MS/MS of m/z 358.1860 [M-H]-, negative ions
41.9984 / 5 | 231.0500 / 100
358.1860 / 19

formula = C16H24F3N5O
diagnostic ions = 41.9984 = cyanate
smiles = CC1(C)CCCN(C(=O)NCCNc2nccc(C(F)(F)F)n2)CC1
name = 4,4-dimethyl-N-(2-{[4-(trifluoromethyl)pyrimidin-2-yl]amino}ethyl)azepane-1-carboxamide
instrument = Orbitrap ID-X
collision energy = NCE 15%
